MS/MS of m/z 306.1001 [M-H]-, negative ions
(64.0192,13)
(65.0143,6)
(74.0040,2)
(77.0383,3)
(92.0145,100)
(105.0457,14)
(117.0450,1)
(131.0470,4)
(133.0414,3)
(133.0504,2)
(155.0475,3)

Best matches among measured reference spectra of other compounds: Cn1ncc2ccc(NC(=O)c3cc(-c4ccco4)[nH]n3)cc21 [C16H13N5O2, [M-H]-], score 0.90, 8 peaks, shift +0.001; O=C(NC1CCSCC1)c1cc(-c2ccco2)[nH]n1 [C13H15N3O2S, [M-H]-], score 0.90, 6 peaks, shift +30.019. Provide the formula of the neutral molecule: C16H13N5O2. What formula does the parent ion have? C16H12N5O2-. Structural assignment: [nH]1nc(C(=O)Nc2ccc3ncn(C)c3c2)cc1-c1ccco1. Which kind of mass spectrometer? Bruker timsTOF Pro 2. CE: 60 eV. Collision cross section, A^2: 179.0.
